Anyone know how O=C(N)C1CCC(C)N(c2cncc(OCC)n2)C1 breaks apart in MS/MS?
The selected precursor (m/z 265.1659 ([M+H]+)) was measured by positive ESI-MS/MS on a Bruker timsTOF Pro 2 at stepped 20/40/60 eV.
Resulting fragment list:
- (265.166 100)
- (192.114 14)
- (124.051 14)
- (220.145 13)
- (220.108 10)
- (113.035 10)
- (237.135 8)
CCS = 163.8
